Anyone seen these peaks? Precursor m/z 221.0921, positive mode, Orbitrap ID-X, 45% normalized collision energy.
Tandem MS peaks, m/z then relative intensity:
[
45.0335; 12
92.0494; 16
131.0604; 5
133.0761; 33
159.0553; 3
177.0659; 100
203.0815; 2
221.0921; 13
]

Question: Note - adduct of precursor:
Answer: [M+H]+
Question: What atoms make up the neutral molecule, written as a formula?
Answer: C11H12N2O3
Question: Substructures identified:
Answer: carboxylic acid; alcohol; benzene ring; imidazole
Question: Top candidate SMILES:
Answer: Cc1nc2cc(C(=O)O)ccc2n1CCO
